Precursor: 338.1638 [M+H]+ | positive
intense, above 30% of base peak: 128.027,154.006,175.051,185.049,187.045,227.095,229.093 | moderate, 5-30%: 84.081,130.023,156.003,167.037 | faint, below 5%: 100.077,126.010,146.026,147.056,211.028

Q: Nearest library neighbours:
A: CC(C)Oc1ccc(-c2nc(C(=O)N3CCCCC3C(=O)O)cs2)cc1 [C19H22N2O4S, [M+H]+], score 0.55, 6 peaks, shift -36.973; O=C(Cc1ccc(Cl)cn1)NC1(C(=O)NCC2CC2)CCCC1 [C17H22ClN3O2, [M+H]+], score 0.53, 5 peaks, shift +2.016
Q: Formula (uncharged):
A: C17H24ClN3O2
Q: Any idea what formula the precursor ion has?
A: C17H25ClN3O2+
Q: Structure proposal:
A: CC(C)N(C)C(=O)c1ccc(Cl)c(NC(=O)CNCC2CC2)c1
Q: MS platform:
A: Bruker timsTOF Pro 2
Q: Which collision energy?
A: 40 eV
Q: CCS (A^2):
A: 185.7
